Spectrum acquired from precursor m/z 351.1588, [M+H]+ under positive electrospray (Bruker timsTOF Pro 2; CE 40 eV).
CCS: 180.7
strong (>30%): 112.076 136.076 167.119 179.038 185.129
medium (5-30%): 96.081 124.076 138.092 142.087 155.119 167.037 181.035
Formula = C17H23ClN4O2
Groups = amide; alcohol; tertiary amine; benzene ring; piperidine; imidazole; aryl chloride
Smiles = C1(O)(CC(=O)NC)CCCN(Cc2nc3ccc(Cl)cc3n2C)C1
